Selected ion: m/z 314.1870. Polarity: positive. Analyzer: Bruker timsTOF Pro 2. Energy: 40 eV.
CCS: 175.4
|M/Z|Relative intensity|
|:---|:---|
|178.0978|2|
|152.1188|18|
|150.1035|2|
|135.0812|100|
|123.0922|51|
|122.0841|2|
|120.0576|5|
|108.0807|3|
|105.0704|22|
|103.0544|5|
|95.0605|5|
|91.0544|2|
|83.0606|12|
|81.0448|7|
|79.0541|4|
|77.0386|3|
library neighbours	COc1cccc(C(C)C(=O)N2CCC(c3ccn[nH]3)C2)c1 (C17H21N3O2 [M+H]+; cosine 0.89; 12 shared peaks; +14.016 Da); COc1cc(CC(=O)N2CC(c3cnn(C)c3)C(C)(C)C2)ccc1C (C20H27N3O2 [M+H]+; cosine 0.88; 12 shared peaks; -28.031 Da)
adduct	[M+H]+
neutral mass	313.1790
formula	C18H23N3O2
diagnostic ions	77.0386 = phenyl
smiles	COc1cccc(C(C)C(=O)N2Cc3cn[nH]c3C(C)(C)C2)c1
